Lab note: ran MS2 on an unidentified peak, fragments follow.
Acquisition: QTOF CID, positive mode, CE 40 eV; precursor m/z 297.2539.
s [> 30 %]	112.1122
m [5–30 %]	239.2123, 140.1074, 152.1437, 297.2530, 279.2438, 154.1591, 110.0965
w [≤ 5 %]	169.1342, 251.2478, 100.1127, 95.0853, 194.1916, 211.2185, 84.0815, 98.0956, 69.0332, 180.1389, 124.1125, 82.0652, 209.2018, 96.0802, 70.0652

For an [M+H]+ ion, the uncharged species has mass 297.2539 - 1.0073 = 296.2466 Da.
10 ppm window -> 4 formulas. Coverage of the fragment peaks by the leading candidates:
C17H32N2O2 +0.8 ppm, 99%
C10H29FN8O +6.0 ppm, 19%
C15H31F3N2 +9.1 ppm, 2%
C13H28N8 +9.9 ppm, 81%
The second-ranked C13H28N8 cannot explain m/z 279.2438, whereas C17H32N2O2 assigns it as C17H31N2O+.
Formula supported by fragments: C17H32N2O2, +0.8 ppm, RDBE 3.
Main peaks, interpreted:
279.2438 C17H31N2O+, loss of water (H2O)
239.2123 C14H27N2O+, loss of C3H6O
154.1591 C10H20N+, loss of C7H13NO2
152.1437 C10H18N+, loss of C7H15NO2
140.1074 C8H14NO+, loss of C9H19NO
112.1122 C7H14N+, loss of C10H19NO2
110.0965 C7H12N+, loss of C10H21NO2
Assign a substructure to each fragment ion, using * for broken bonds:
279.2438 *C(C)(C)C(=O)N1CCC(CCN2CCCCC2C)CC1
239.2123 *C(=O)N1CCC(CCN2CCCCC2C)CC1
140.1074 *CCC1CCN(C(*)=O)CC1
112.1122 *CN1CCCCC1C
The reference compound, CC1CCCCN1CCC1CCN(C(=O)C(C)(C)O)CC1, has the formula C17H32N2O2.
